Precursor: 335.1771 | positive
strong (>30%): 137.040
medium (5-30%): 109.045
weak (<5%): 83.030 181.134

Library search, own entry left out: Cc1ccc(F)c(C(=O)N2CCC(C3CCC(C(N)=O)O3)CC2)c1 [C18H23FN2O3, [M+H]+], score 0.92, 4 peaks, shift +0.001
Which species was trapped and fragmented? [M+H]+
Neutral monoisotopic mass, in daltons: 334.1693
Composition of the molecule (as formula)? C18H23FN2O3
Parent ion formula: C18H24FN2O3+
Interpreted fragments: 137.040 C8H6FO+, 109.045 C7H6F+
Give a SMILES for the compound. Cc1cccc(C(=O)N2CCC(C3OCCC3C(N)=O)CC2)c1F
Instrument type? Bruker timsTOF Pro 2
Collision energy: 40 eV
CCS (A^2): 178.0
